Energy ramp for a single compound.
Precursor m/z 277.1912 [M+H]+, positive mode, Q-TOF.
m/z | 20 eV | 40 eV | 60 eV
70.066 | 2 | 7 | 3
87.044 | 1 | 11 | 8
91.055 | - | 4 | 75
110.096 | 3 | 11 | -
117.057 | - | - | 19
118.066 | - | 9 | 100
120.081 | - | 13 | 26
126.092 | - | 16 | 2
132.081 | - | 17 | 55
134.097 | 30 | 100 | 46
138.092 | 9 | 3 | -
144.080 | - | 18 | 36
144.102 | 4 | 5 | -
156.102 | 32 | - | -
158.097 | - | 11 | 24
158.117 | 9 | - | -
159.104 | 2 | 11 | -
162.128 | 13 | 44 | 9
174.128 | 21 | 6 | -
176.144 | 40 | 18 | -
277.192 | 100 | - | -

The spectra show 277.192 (C16H25N2O2+) as the strongest signal at low energy, with 118.066 (C8H8N+) taking its place at high energy.
- So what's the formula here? C16H24N2O2
- Give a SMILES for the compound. CCC1CN(C)c2ccccc2CN1CCCC(=O)O
